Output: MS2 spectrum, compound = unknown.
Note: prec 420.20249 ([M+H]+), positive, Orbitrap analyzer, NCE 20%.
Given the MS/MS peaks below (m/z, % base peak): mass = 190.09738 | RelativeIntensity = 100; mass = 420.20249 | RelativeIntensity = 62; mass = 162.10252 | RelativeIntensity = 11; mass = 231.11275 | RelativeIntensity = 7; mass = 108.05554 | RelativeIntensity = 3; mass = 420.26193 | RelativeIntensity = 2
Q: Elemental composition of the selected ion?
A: C23H26N5O3+
Q: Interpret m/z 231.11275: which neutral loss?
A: C10H11N3O
Q: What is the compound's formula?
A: C23H25N5O3
Q: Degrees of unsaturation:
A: 14
Q: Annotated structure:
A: C1(C(=O)Nc2cccc(-c3cc(OC)cc(OC)c3)n2)CCN(c2cnccn2)CC1
